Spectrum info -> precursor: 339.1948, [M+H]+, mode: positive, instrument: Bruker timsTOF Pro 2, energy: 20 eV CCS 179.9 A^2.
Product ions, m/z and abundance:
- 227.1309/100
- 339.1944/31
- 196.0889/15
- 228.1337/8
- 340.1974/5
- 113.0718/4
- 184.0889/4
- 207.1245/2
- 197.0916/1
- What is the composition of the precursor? C15H24FN6O2+
- Annotate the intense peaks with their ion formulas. 227.1309 C10H16FN4O+; 196.0889 C9H11FN3O+; 184.0889 C8H11FN3O+; 113.0718 C5H9N2O+
- Which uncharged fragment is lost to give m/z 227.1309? C5H8N2O
- Molecular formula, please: C15H23FN6O2
- Count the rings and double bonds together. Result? 7
- Please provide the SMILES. CCCc1nc(CN(C)CC2CC(F)CN2c2nnc(C)o2)no1
